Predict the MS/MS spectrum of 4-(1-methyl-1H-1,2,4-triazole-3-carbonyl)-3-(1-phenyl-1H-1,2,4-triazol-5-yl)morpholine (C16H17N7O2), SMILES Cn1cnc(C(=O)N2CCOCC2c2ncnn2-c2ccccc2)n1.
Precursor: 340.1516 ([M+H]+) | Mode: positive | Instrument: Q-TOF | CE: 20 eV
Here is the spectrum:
M/Z | 340.152 | 255.099 | 195.088 | 188.083 | 153.078 | 146.072 | 110.035
Abund | 88 | 100 | 41 | 3 | 20 | 5 | 32
ann | C16H18N7O2+ | - | C8H11N4O2+ | C10H10N3O+ | C6H9N4O+ | C8H8N3+ | C4H4N3O+
